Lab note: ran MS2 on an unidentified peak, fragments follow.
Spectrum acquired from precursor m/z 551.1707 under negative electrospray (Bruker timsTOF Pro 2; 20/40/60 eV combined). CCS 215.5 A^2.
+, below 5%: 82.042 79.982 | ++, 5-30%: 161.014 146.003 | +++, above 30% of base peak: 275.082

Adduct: [2M-H]-
Formula: C9H16N4O4S
Smiles: CCC(C)C(NS(=O)(=O)c1cnn(C)n1)C(=O)O
